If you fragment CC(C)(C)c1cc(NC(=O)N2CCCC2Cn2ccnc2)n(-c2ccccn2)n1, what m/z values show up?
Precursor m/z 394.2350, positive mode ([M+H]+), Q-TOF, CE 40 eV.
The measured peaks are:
84.0816[9] C5H10N+|187.0624[5] C9H7N4O+|243.1250[32] C13H15N4O+|270.1356[15] C14H16N5O+|326.1979[100] C18H24N5O+
Collision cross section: 205.5
